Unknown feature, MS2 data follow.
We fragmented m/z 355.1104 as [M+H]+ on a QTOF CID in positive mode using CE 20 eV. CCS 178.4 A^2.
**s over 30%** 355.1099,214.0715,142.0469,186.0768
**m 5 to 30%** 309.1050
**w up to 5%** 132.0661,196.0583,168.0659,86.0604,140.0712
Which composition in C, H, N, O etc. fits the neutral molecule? C16H16F2N2O5. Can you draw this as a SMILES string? O=C(O)C1CN(C(=O)C2CC(=O)N(c3cc(F)cc(F)c3)C2)CCO1.
